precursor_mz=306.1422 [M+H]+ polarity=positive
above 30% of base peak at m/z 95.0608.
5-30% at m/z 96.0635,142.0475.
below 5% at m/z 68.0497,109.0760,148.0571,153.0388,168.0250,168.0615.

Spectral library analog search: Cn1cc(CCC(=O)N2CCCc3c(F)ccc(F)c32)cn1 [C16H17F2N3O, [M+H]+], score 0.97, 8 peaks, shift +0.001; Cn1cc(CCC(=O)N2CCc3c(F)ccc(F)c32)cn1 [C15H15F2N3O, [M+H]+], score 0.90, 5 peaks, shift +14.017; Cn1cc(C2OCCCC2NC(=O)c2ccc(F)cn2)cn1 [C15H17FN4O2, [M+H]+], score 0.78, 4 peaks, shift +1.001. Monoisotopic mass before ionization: 305.1340. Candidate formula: C16H17F2N3O. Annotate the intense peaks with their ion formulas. 142.0475 C7H6F2N+; 109.0760 C6H9N2+; 95.0608 C5H7N2+. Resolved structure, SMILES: Cn1cc(CCC(=O)N2CCCc3cc(F)cc(F)c32)cn1. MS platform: Bruker timsTOF Pro 2. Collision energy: 60 eV. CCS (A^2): 174.3.
